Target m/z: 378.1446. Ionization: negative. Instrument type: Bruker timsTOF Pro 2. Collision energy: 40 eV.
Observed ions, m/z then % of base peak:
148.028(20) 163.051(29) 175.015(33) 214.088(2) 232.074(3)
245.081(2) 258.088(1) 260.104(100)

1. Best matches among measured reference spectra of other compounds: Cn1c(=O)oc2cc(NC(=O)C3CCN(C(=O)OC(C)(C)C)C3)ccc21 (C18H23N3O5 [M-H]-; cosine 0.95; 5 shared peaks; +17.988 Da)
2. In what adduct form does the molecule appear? [M-H]-
3. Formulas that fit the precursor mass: C14H18FN9O3 (+0.6 ppm), C21H21N3O4 (-3.5 ppm), C17H31ClNO2PS (+4.5 ppm), C12H26FNO11 (+7.6 ppm), C16H29NO5S2 (+8.3 ppm); 94 CHNOPSFCl formulas within 10 ppm
4. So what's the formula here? C21H21N3O4
5. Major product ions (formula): 260.104 C13H14N3O3-, 175.015 C8H3N2O3-, 163.051 C8H7N2O2-
6. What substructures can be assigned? amide; benzene ring; pyrrolidine
7. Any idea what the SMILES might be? Cn1c(=O)oc2cc(NC(=O)C3CCCN3C(=O)Cc3ccccc3)ccc21
8. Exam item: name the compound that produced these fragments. N-(3-methyl-2-oxo-2,3-dihydro-1,3-benzoxazol-6-yl)-1-(2-phenylacetyl)pyrrolidine-2-carboxamide
